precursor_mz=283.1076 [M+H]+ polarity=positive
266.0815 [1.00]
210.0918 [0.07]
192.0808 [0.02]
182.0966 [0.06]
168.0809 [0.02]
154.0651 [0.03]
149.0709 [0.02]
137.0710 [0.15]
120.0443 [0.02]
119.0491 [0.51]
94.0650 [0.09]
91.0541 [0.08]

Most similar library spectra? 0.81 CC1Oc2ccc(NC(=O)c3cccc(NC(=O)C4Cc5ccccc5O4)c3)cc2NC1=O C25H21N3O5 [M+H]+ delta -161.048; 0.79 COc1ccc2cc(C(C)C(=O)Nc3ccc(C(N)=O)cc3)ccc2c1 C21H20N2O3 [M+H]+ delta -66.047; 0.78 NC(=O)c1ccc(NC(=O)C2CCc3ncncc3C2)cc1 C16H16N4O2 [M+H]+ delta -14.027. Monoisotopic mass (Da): 282.1004. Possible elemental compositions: C8H15F5N2O3 (+0.1 ppm), C16H14N2O3 (-0.4 ppm), C13H18ClF3O (+1.8 ppm), C8H18N4O5S (+1.9 ppm); 17 CHNOPSFCl formulas within 5 ppm. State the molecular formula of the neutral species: C16H14N2O3. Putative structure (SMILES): NC(=O)c1cccc(NC(=O)C2COc3ccccc32)c1. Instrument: Orbitrap ID-X. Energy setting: NCE 30.
